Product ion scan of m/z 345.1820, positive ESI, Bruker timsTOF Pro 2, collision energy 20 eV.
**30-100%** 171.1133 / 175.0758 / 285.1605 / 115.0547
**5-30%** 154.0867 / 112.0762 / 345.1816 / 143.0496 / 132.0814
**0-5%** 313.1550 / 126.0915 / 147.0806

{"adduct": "[M+H]+", "neutral_mass": "344.1736", "precursor_ion": "C19H25N2O4+", "formula": "C19H24N2O4", "groups": "ester, amide, methoxy, benzene ring, piperidine", "smiles": "C(=O)(NC1(C(=O)OC)CCc2ccccc21)C1CCN(C(C)=O)CC1"}
